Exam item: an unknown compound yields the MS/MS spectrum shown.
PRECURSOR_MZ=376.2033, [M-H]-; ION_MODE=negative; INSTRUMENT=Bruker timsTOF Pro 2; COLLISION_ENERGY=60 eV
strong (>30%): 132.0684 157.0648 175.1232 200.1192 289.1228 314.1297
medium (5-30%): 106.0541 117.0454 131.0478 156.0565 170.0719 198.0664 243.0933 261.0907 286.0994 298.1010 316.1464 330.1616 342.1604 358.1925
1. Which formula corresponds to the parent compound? C23H27N3O2
2. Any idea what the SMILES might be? NC(=O)c1cc(N2CCCCC2)ccc1NC(=O)C1(Cc2ccccc2)CC1
